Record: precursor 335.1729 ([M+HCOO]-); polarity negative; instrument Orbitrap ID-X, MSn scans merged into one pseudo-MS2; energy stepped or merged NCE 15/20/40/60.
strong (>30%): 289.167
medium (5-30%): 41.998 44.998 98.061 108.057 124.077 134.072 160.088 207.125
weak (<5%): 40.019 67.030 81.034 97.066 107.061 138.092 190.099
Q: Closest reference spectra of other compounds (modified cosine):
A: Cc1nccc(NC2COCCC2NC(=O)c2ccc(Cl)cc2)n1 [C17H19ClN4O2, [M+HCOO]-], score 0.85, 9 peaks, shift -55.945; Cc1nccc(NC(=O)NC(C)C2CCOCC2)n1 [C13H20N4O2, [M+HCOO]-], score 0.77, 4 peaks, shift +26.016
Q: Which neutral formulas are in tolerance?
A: C8H22N10S (-0.9 ppm), C15H22N4O2 (+1.5 ppm), C10H23ClN8 (+4.4 ppm); 7 CHNOPSFCl formulas within 5 ppm
Q: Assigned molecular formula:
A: C15H22N4O2
Q: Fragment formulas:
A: 289.167 C15H21N4O2-; 207.125 C10H15N4O-; 124.077 C7H10NO-; 108.057 C5H6N3-; 98.061 C5H8NO-
Q: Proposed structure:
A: Cc1nccc(NC2COCCC2NC(=O)C2CC2C)n1
